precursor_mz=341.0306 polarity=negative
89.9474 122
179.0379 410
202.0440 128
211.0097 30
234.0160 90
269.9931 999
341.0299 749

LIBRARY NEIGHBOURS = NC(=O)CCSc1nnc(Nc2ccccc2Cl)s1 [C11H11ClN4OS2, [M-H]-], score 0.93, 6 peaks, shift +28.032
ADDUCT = [M-H]-
NEUTRAL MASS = 342.0376
FORMULA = C13H15ClN4OS2
SMILES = Cc1cc(C)c(Nc2nnc(SCCC(N)=O)s2)c(Cl)c1
INSTRUMENT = Bruker timsTOF Pro 2
COLLISION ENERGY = 20/40/60 eV combined
CCS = 174.8
